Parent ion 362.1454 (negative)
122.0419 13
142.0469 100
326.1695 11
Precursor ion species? [M+Cl]-. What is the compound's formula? C16H23F2N3O2. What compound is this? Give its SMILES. CCC1CN(CCNC(=O)c2ccc(C(C)(F)F)nc2)CCO1. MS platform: Bruker timsTOF Pro 2. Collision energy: 40 eV. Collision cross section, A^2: 189.1.
